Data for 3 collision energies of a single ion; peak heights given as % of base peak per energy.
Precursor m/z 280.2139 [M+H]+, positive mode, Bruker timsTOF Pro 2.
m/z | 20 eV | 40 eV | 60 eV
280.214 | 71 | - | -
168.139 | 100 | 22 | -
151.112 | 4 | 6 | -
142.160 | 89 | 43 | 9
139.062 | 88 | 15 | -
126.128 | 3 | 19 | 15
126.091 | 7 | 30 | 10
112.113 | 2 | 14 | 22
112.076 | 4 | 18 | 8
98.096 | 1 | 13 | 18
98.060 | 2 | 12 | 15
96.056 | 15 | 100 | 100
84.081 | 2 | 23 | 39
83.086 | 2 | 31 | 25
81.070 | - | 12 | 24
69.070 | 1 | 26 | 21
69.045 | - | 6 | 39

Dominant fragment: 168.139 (C10H18NO+) at low energy, 96.056 (C4H6N3+) at high energy.
1. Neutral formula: C14H25N5O
2. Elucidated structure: CC(C)C1CCCN(C(=O)NCc2ncn(C)n2)CC1
